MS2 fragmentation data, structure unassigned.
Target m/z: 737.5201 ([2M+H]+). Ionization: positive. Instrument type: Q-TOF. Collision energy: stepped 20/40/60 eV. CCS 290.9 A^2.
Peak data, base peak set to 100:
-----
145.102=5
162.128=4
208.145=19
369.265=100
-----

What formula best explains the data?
C22H32N4O
Compound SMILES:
Cc1ccc(CC2CN(C(=O)Nc3cnn(CC(C)C)c3C(C)C)C2)cc1
